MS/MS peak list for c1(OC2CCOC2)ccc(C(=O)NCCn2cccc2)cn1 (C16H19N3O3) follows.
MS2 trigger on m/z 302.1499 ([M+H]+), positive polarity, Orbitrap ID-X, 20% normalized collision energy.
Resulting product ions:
[302.150 80]
[232.108 100]
[215.082 44]
[192.066 25]
[165.066 63]
[122.024 68]
[71.049 60]
